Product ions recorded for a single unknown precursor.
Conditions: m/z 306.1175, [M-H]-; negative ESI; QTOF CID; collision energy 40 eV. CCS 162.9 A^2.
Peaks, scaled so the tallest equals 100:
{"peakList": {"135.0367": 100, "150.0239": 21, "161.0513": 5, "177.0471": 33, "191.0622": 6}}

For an [M-H]- ion, the uncharged species has mass 306.1175 + 1.0073 = 307.1248 Da.
32 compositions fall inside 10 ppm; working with C14H15F2N5O (+1.0 ppm; RDBE 9).
Product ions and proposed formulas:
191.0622 C10H8FN2O-, loss of C4H6FN3
177.0471 C9H6FN2O-, loss of C5H8FN3
161.0513 C9H6FN2-, loss of C5H8FN3O
135.0367 C7H4FN2-, loss of C7H10FN3O
Each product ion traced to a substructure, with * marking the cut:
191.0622 *CN1CCC(=O)Nc2cc(F)ccc21
177.0471 *N1CCC(=O)Nc2cc(F)ccc21
Conclusion: 8-fluoro-5-{[1-(2-fluoroethyl)-1H-1,2,4-triazol-5-yl]methyl}-2,3,4,5-tetrahydro-1H-1,5-benzodiazepin-2-one, C14H15F2N5O, O=C1CCN(Cc2ncnn2CCF)c2ccc(F)cc2N1.
